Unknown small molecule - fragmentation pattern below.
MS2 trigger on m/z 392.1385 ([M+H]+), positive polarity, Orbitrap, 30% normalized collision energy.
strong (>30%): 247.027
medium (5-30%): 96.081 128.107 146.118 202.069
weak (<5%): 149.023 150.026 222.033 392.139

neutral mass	391.1299
precursor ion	C19H23ClN3O4+
fragments	247.027 C12H8ClN2O2+, 146.118 C7H16NO2+, 128.107 C7H14NO+
formula	C19H22ClN3O4
rdbe	10
groups	alcohol, methoxy, urea, benzene ring, pyridine, piperidine, aryl chloride
smiles	c1ccc(Oc2cc(NC(=O)N3CCC(O)(COC)CC3)ccn2)c(Cl)c1
